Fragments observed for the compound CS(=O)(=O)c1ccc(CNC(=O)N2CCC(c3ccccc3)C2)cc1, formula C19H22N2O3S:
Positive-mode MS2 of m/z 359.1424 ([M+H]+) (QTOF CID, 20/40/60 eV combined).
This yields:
+++ (30-100%):
91.054; 107.049; 131.086; 148.113; 359.143
++ (5-30%):
77.039; 116.062; 129.070; 174.091
+ (0-5%):
105.034; 115.054; 146.097
Ion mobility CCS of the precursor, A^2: 194.8
